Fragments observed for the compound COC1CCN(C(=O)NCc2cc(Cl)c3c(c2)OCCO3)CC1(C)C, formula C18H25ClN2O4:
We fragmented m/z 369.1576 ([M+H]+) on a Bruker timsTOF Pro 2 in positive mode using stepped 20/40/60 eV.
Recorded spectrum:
70.0656   71; 83.0856   54; 91.0545   75; 112.1123   331; 138.0918   52; 144.1387   269; 155.0261   73; 157.0053   126; 165.0102   42; 170.1180   251; 183.0212   1000; 337.1318   29; 369.1580   262
CCS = 189.9
